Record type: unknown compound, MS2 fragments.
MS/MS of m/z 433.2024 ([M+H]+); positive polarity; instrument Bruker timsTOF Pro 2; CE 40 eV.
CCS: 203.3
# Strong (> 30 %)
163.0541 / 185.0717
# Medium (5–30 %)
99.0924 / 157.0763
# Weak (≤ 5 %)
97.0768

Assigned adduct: [M+H]+. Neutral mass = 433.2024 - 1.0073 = 432.1951 Da.
Accurate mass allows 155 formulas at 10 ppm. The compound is C20H28N6O3S (+1.8 ppm, 10 rings plus double bonds).
The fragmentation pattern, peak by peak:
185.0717 C11H9N2O+, loss of C9H20N4O2S
157.0763 C10H9N2+, loss of C10H20N4O3S
99.0924 C5H11N2+, loss of C15H18N4O3S
97.0768 C5H9N2+, loss of C15H20N4O3S
Parts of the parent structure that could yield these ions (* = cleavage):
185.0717 *C(=O)c1ccc(-n2cc(C)cn2)cc1
157.0763 *c1ccc(-n2cc(C)cn2)cc1
99.0924 *N1CCN(C)CC1
97.0768 *N1CCN(C)CC1
All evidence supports C20H28N6O3S with the connectivity Cc1cnn(-c2ccc(C(=O)N3CCN(S(=O)(=O)N4CCN(C)CC4)CC3)cc2)c1.
